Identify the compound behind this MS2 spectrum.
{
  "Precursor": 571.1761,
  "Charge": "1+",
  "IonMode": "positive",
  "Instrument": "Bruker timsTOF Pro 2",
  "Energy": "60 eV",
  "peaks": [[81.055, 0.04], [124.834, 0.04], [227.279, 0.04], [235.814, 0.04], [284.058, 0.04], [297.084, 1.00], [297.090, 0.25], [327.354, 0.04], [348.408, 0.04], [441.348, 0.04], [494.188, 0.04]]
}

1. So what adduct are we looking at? [2M+Na]+
2. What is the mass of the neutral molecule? 274.0929
3. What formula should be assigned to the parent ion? C24H26F6N4NaO4+
4. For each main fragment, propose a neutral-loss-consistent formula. 81.055 C3H8NNa+
5. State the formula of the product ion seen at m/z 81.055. C3H8NNa+
6. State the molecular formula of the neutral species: C12H13F3N2O2
7. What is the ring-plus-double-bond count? 6
8. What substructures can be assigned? amide, benzene ring, trifluoromethyl
9. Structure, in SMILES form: CNC(=O)CCNC(=O)c1ccc(C(F)(F)F)cc1
